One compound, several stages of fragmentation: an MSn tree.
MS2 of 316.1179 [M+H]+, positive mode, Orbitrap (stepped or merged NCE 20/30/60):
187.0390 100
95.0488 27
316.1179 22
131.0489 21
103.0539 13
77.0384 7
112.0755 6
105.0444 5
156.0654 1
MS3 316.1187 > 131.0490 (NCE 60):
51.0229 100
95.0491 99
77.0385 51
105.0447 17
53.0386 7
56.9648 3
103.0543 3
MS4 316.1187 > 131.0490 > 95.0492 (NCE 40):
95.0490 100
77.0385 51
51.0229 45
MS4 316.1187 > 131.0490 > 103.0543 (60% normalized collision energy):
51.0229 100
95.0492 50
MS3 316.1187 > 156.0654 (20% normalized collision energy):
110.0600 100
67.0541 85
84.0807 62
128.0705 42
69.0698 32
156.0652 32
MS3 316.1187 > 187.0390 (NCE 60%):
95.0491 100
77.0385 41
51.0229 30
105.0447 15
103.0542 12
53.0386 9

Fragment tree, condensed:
C17H18NO5+ -(C8H11NO4)-> C9H7O+ -(C3)-> C6H7O+
C17H18NO5+ -(C8H11NO4)-> C9H7O+ -(CO)-> C8H7+
C17H18NO5+ -(C10H8O2)-> C7H10NO3+
C17H18NO5+ -(C6H11NO2)-> C11H7O3+
FORMULA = C17H17NO5
SMILES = O=C(O)C1CCN(C(=O)c2ccc(Oc3ccccc3)o2)CC1
